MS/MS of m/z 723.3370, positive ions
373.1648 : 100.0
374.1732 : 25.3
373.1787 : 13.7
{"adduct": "[2M+Na]+", "formula": "C20H22N4O2", "instrument": "Bruker timsTOF Pro 2", "collision_energy": "40 eV", "ccs": "270.3"}
